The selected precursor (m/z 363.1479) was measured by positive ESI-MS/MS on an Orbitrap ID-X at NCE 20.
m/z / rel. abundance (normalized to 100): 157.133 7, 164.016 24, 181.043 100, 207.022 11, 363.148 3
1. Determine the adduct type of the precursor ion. [M+H]+
2. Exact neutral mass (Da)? 362.1413
3. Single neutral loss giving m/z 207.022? C8H16N2O
4. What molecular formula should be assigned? C17H22N4O3S
5. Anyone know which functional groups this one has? amide, urea, piperidine, furan, thiazole
6. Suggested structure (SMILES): C1CN(C(C)=O)CCC1CNC(=O)NCc1csc(-c2ccco2)n1
